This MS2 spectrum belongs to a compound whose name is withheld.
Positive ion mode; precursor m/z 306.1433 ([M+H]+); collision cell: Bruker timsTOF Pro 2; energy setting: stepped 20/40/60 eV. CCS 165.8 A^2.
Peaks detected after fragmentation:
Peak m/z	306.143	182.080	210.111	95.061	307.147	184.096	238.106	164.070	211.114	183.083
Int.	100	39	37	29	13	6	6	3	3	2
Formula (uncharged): C13H18F3N3O2. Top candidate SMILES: CC(C(=O)N1CCC(C(O)C(F)(F)F)CC1)n1cccn1.
